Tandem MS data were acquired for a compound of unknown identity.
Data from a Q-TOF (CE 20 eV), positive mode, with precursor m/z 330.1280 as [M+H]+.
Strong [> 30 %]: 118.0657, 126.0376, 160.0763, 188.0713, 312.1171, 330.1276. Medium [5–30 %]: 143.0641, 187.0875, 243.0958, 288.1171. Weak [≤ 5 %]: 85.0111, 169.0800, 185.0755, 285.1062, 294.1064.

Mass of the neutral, [M+H]+ basis: 330.1280 - 1.0073 = 329.1207 Da
At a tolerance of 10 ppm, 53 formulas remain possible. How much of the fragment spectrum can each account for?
C9H21ClFN7OS +1.9 ppm, 83%
C8H21FN7O2PS +2.5 ppm, 85%
C17H19N3O2S +2.8 ppm, 100%
The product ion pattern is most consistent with C17H19N3O2S (mass error +2.8 ppm, RDBE 10).
How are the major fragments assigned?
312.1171 C17H18N3OS+, loss of water (H2O)
288.1171 C15H18N3OS+, loss of ketene (C2H2O)
188.0713 C11H10NO2+, loss of C6H10N2S
187.0875 C11H11N2O+, loss of C6H9NOS
160.0763 C10H10NO+, loss of C7H10N2OS
126.0376 C6H8NS+, loss of C11H12N2O2
118.0657 C8H8N+, loss of C9H12N2O2S
Suggested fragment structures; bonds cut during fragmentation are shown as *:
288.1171 *N1c2ccccc2CC1C(=O)NCc1nc(C)sc1C
188.0713 *C(=O)C1Cc2ccccc2N1C(C)=O
160.0763 *C1Cc2ccccc2N1C(C)=O
126.0376 *Cc1nc(C)sc1C
The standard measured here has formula C17H19N3O2S and structure CC(=O)N1c2ccccc2CC1C(=O)NCc1nc(C)sc1C.
